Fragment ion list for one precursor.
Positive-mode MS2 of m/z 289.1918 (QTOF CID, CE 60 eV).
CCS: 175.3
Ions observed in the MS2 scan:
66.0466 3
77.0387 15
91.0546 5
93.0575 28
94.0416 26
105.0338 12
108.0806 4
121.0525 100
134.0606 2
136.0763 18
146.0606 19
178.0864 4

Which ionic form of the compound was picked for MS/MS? [M+H]+
neutral_monoisotopic_mass: 288.1838
Proposed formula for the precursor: C17H25N2O2+
Major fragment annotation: 178.0864 C10H12NO2+, 146.0606 C9H8NO+, 136.0763 C8H10NO+, 121.0525 C7H7NO+, 105.0338 C7H5O+, 93.0575 C6H7N+, 91.0546 C7H7+, 77.0387 C6H5+
The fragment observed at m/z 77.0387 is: C6H5+
How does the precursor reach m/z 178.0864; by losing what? C7H13N
Which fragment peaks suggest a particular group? 91.0546 = benzyl/tropylium, 77.0387 = phenyl
From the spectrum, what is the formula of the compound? C17H24N2O2
DBE: 7
Which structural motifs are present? amide, methoxy, secondary amine, benzene ring
Identify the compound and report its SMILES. COc1ccc(CNC2CC3CCC2C3)cc1NC(C)=O
Name: N-{5-[({bicyclo[2.2.1]heptan-2-yl}amino)methyl]-2-methoxyphenyl}acetamide
